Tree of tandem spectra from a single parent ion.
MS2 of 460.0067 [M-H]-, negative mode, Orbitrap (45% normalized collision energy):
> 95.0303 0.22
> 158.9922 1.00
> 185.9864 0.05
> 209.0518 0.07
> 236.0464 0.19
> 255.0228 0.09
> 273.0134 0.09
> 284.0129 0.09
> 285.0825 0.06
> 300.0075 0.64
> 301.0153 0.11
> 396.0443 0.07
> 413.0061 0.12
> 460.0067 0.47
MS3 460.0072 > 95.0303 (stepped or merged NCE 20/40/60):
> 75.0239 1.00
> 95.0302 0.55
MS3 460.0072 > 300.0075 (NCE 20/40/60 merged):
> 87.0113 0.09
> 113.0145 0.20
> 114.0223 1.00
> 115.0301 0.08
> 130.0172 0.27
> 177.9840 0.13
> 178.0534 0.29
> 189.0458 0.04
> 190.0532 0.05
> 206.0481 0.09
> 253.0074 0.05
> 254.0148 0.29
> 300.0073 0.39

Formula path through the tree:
C19H11FN3O6S2- -(C13H7N3O6S2)-> C6H4F-
{"formula": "C19H12FN3O6S2", "smiles": "c1cc(F)ccc1S(=O)(=O)C(C#N)=Cc1cccn1S(=O)(=O)c1cccc([N+](=O)[O-])c1", "name": "AMZ30"}
